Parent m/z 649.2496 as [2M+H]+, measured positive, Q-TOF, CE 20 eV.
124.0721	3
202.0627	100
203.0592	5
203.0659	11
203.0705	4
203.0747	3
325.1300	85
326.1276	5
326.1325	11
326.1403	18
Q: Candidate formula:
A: C17H16N4O3
Q: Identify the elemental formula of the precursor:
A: C34H33N8O6+
Q: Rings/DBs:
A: 12
Q: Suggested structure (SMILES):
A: COc1cccc(NC(=O)CNC(=O)c2ccc3[nH]ncc3c2)c1
Q: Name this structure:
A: 2-[(1H-indazol-5-yl)formamido]-N-(3-methoxyphenyl)acetamide
